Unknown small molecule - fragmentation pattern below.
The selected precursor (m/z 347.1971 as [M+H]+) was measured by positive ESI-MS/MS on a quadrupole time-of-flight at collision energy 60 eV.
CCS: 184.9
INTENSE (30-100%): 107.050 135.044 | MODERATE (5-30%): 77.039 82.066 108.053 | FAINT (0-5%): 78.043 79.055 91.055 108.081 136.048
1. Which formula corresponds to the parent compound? C19H26N2O4
2. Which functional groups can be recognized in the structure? carboxylic acid, amide, tertiary amine, benzene ring, piperidine
3. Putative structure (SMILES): NC(=O)C1CCOC1CC1CCN(Cc2ccc(C(=O)O)cc2)CC1
